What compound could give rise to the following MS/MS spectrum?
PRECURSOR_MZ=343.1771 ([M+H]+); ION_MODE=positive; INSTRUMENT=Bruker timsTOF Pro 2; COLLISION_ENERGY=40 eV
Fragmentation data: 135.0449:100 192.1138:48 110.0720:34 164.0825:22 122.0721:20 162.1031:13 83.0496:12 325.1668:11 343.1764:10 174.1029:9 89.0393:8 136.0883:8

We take [M+H]+, so the intact neutral weighs 343.1771 - 1.0073 = 342.1698 Da.
Of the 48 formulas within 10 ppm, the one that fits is C18H22N4O3 (+1.8 ppm, RDBE 10).
Here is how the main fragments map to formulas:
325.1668 C18H21N4O2+, loss of water (H2O)
192.1138 C10H14N3O+, loss of C8H9NO2
174.1029 C10H12N3+, loss of C8H11NO3
164.0825 C8H10N3O+, loss of C10H13NO2
162.1031 C9H12N3+, loss of C9H11NO3
135.0449 C8H7O2+, loss of C10H16N4O
122.0721 C6H8N3+, loss of C12H15NO3
110.0720 C5H8N3+, loss of C13H15NO3
83.0496 C5H7O+, loss of C13H16N4O2
Conclusion: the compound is c1cc(CO)ccc1C(=O)NC1CCOCC1Nc1ccnc(C)n1, formula C18H22N4O3.
